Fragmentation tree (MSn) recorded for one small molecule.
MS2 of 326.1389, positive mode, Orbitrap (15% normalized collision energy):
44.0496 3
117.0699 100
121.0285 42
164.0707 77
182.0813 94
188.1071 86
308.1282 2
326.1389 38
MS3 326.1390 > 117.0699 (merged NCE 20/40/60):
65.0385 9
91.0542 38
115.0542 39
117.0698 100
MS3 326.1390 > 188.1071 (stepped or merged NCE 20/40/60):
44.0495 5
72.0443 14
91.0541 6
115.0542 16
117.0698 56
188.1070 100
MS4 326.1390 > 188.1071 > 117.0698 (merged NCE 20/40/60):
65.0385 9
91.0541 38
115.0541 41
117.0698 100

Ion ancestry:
C19H20NO4+ -(C10H11NO4)-> C9H9+
C19H20NO4+ -(C7H6O3)-> C12H14NO+ -(C3H5NO)-> C9H9+
1. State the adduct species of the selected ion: [M+H]+
2. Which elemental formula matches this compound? C19H19NO4
3. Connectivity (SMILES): O=C(O)c1ccc(OCCNC(=O)C2CCc3ccccc32)cc1
